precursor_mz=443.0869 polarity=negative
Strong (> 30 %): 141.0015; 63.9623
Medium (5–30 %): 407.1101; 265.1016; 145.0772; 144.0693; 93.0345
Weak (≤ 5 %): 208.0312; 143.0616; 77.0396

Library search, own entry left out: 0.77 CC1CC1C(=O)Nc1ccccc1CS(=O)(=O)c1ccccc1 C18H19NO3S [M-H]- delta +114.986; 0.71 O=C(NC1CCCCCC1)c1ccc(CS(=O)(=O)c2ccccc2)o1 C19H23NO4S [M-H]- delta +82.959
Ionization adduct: [M+Cl]-
Elemental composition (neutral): C19H24N2O4S2
Fragment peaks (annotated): 144.0693 C9H8N2-; 141.0015 C6H5O2S-; 63.9623 O2S-
Substructures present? aniline nitrogen, sulfonamide, benzene ring
Structure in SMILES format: CC(C)CS(=O)(=O)Nc1ccc2c(c1)CCCN2S(=O)(=O)c1ccccc1
MS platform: Orbitrap ID-X, MSn scans merged into one pseudo-MS2
Energy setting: stepped or merged NCE 15/20/40/60
